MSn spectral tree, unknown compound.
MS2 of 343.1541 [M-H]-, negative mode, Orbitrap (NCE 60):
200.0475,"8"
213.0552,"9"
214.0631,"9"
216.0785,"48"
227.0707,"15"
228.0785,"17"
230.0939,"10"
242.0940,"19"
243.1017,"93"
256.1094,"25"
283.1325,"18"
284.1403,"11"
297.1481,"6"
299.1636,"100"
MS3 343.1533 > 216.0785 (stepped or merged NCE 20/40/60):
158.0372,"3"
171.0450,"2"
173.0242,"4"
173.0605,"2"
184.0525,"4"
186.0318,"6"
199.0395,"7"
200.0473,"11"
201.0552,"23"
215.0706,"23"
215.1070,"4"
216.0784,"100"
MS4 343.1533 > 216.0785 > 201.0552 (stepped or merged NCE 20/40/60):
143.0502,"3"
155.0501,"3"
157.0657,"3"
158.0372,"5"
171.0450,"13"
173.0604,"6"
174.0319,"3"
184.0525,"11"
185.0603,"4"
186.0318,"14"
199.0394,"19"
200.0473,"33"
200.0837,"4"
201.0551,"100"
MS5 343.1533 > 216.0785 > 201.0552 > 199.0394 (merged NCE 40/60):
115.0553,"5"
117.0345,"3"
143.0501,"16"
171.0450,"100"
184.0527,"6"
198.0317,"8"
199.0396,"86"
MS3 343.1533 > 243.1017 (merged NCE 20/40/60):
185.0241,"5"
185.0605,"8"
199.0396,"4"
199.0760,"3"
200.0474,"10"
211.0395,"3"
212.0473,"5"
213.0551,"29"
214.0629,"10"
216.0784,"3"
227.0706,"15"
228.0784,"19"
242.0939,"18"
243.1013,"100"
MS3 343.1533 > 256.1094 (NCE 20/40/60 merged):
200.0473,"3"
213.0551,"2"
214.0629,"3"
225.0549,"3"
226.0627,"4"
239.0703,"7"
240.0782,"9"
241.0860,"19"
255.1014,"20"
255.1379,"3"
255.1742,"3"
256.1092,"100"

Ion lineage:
C20H23O5- -(C7H11O2)-> C13H12O3- -(CH3)-> C12H9O3- -(H2)-> C12H7O3-
C20H23O5- -(C5H8O2)-> C15H15O3-
C20H23O5- -(C4H7O2)-> C16H16O3-
Q: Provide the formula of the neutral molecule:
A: C20H24O5
Q: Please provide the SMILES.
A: CC(C)c1cc2c(c(O)c1O)C13CCCC(C)(C)C1C(OC3=O)C2=O
Q: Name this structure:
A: Galdosol
Q: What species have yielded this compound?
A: Salvia canariensis, Salvia officinalis and others
